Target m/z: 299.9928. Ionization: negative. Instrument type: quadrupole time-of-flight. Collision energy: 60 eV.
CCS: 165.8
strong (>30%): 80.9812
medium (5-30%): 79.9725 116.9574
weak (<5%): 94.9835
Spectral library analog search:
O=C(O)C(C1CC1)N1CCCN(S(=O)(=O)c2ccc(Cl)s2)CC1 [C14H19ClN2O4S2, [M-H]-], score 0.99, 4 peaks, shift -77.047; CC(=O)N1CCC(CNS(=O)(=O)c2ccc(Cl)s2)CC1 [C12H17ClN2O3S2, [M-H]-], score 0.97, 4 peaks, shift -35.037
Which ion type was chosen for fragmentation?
[M-H]-
Candidate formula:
C12H12ClNO2S2
Which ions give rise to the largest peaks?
116.9574 C4H2ClS-; 80.9812 C4HS-; 79.9725 C4S-
Note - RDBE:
7
Compound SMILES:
O=S(=O)(NCCc1ccccc1)c1ccc(Cl)s1
